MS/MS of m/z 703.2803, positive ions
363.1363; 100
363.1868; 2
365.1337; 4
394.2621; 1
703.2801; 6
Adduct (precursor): [2M+Na]+. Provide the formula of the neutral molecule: C16H24N2O4S. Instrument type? Bruker timsTOF Pro 2. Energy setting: 20/40/60 eV combined. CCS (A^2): 261.5.
